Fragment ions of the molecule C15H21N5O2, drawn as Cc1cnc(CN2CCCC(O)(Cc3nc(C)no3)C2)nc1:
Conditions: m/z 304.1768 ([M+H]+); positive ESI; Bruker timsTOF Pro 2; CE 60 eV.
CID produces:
80.049 70 C5H6N+
82.065 28 C5H8N+
93.057 17 C6H7N+
94.065 100 C6H8N+
96.081 21 C6H10N+
99.068 36
107.061 88 C6H7N2+
108.068 81 C6H8N2+
109.076 52 C6H9N2+
112.076 40 C6H10NO+
120.045 23 C7H6NO+
202.134 24 C12H16N3+
CCS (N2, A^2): 171.7
